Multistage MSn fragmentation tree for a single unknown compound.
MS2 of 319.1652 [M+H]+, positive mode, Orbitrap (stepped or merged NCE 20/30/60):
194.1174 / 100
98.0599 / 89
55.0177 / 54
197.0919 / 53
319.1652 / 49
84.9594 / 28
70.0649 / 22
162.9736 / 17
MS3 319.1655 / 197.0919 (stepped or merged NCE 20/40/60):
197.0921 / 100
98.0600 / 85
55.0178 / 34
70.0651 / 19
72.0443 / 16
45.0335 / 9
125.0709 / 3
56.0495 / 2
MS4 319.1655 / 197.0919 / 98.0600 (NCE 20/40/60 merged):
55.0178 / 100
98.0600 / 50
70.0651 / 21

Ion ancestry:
C17H23N2O4+, minus C8H10O gives C9H13N2O3+, minus C4H5NO2 gives C5H8NO+
Q: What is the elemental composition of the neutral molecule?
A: C17H22N2O4
Q: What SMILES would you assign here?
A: COc1cccc(C2CN(C(=O)C3CCCC(=O)N3)CCO2)c1
